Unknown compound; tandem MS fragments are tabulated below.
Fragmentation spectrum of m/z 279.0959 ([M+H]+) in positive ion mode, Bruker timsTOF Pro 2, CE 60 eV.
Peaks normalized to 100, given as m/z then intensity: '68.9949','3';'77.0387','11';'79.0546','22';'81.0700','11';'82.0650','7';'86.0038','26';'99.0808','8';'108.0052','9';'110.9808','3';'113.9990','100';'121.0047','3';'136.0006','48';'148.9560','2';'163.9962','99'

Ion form [M+H]+; neutral M computed as 279.0959 - 1.0073 = 278.0886.
32 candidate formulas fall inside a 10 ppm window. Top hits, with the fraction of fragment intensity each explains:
C8H15ClN6O3 -2.8 ppm, 90%
C11H13F3N2O3 +2.9 ppm, 99%
C9H18N4O2S2 +5.4 ppm, 90%
m/z 68.9949 -> CF3+ (from C11H13F3N2O3); no match within C8H15ClN6O3.
The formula C11H13F3N2O3 best accounts for the observed fragments, at +2.9 ppm and RDBE 5.
Explained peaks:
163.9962 C5HF3NO2+, loss of C6H13NO
136.0006 C4HF3NO+, loss of C7H13NO2
108.0052 C3HF3N+, loss of C8H13NO3
81.0700 C6H9+, loss of C5H5F3N2O3
79.0546 C6H7+, loss of C5H7F3N2O3
The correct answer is N-[(2-methyloxolan-2-yl)methyl]-5-(trifluoromethyl)-1,3-oxazole-4-carboxamide, C11H13F3N2O3, SMILES CC1(CNC(=O)c2ncoc2C(F)(F)F)CCCO1.
